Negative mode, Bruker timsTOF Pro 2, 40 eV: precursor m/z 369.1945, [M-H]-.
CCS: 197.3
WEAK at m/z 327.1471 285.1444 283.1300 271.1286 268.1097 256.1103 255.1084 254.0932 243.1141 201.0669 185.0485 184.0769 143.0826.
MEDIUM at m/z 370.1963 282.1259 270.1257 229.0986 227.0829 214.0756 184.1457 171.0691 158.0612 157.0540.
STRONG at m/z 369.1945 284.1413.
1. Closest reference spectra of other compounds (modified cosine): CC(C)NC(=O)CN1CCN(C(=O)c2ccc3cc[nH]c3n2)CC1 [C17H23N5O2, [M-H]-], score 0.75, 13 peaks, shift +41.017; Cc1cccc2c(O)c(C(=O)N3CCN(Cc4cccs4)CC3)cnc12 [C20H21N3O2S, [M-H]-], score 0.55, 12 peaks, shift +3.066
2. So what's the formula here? C20H26N4O3
3. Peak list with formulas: 284.1413 C16H18N3O2-, 282.1259 C16H16N3O2-, 270.1257 C15H16N3O2-
4. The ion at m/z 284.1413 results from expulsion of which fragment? C4H7NO
5. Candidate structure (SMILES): Cc1cccc2c(O)c(C(=O)N3CCN(CC(=O)NC(C)C)CC3)cnc12
6. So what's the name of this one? 2-[4-(4-hydroxy-8-methylquinoline-3-carbonyl)piperazin-1-yl]-N-(propan-2-yl)acetamide
